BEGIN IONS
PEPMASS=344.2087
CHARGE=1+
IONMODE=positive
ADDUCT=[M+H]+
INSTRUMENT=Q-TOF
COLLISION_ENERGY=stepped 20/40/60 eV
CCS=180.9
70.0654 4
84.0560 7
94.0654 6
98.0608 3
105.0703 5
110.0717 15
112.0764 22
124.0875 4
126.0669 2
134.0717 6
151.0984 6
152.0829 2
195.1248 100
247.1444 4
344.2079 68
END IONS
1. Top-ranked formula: C18H25N5O2
2. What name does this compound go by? 2-[2-(3-methyl-1H-1,2,4-triazol-5-yl)morpholin-4-yl]-N-(2-phenylethyl)propanamide
3. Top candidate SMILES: Cc1n[nH]c(C2CN(C(C)C(=O)NCCc3ccccc3)CCO2)n1
